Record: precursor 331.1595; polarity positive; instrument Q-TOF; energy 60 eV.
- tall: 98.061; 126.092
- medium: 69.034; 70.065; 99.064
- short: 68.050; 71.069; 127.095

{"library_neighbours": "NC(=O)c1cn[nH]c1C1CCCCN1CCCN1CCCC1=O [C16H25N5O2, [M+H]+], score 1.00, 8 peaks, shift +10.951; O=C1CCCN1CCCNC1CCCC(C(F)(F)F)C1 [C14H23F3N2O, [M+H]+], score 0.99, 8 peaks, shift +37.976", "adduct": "[M+H]+", "neutral_mass": "330.1514", "formula": "C17H22N4OS", "fragments": "126.092 C7H12NO+; 98.061 C5H8NO+; 70.065 C4H8N+; 69.034 C4H5O+", "diagnostic_ions": "70.065 = pyrrolinium (proline/pyrrolidine immonium)", "smiles": "Cc1ccc(-c2nnc(SCCCN3CCCC3=O)n2C)cc1"}
